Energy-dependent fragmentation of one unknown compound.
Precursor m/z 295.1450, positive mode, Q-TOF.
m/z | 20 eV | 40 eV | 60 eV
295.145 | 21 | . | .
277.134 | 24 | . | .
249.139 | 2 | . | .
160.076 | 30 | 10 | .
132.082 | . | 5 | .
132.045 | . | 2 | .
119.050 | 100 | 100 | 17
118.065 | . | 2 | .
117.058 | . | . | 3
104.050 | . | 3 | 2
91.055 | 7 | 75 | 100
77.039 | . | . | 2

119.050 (C8H7O+) is most intense at low collision energy but is overtaken by 91.055 (C7H7+) at high collision energy.
ADDUCT	[M+H]+
FORMULA	C18H18N2O2
SMILES	Cc1cccc(C(=O)NC2CCN(c3ccccc3)C2=O)c1
